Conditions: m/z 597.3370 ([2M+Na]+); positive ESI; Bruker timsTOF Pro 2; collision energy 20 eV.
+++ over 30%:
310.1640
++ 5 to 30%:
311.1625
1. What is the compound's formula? C15H21N5O
2. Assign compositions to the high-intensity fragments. 310.1640 C15H21N5NaO+
